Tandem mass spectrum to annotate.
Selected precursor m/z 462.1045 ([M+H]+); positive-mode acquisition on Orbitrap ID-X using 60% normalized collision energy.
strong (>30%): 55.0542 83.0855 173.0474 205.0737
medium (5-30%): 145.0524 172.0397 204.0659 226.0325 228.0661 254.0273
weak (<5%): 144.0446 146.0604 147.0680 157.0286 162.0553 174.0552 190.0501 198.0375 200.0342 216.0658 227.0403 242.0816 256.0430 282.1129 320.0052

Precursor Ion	C22H24NO6S2+
Formula	C22H23NO6S2
Smiles	COC(=O)c1c(C)oc2ccc(N(C(=O)C3CCCCC3)S(=O)(=O)c3cccs3)cc12
Name	methyl 5-[(cyclohexylcarbonyl)(2-thienylsulfonyl)amino]-2-methyl-1-benzofuran-3-carboxylate
